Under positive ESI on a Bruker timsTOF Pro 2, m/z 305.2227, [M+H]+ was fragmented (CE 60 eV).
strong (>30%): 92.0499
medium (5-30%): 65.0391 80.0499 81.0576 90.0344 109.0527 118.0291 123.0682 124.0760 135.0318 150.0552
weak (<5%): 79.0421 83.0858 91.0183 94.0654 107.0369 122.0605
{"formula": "C18H28N2O2", "groups": "amide, methoxy, pyridine", "name": "2-(5-methoxypyridin-2-yl)-N-[4-(propan-2-yl)cycloheptyl]acetamide", "smiles": "c1(OC)ccc(CC(=O)NC2CCCC(C(C)C)CC2)nc1"}
